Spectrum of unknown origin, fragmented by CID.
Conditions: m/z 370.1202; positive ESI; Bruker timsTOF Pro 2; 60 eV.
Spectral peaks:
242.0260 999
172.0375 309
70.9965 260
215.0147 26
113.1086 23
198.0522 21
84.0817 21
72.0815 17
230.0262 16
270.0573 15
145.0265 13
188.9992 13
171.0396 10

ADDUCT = [M+H]+
PRECURSOR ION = C17H19F3N3OS+
FORMULA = C17H18F3N3OS
RDBE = 9
GROUPS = lactam; tertiary amine; benzene ring; thiazole; trifluoromethyl
SMILES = CC1C(=O)NCCCN1Cc1csc(-c2ccc(C(F)(F)F)cc2)n1
